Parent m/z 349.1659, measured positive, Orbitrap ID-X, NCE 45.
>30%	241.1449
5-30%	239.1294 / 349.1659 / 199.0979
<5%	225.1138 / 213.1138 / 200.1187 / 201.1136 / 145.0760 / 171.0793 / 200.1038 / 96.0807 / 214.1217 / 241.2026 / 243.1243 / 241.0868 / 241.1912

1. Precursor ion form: [M+H]+
2. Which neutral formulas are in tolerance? C20H20N4O2 (0.0 ppm), C10H18F2N10O2 (+1.1 ppm), C14H27F3O4S (+1.2 ppm), C17H21FN4O3 (-3.3 ppm), C9H22F2N6O6 (+5.0 ppm); 31 CHNOPSFCl formulas within 5 ppm
3. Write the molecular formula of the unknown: C20H20N4O2
4. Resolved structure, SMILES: c1ccc2c(c1)OC(CN(C)c1cc(C)nc(-c3cccnc3)n1)CO2
